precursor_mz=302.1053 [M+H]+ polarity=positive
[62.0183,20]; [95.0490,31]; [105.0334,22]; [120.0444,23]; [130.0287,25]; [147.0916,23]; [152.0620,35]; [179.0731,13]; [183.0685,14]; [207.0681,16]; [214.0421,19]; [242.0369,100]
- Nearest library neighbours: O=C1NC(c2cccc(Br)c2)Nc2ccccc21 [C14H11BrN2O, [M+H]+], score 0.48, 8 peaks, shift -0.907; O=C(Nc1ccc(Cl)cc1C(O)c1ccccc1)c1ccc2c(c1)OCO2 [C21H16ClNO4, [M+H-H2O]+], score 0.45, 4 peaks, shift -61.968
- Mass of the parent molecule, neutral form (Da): 301.0982
- Formula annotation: C16H16ClN3O
- Class-specific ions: 105.0334 = benzoyl
- SMILES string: CN1C(=O)c2ccccc2NC(c2ccccc2Cl)N1C
- Instrument: Orbitrap ID-X
- Energy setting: NCE 60
